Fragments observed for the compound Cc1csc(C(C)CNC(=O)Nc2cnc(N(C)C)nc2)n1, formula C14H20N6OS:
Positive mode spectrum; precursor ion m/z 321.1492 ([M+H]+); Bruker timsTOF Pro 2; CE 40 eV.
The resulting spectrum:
strong (>30%): 128.0509 140.0545 [C7H10NS+] 150.0563 165.0772 [C7H9N4O+]
medium (5-30%): 128.0580 135.0440 139.0454 [C7H9NS+] 139.1007 146.0587
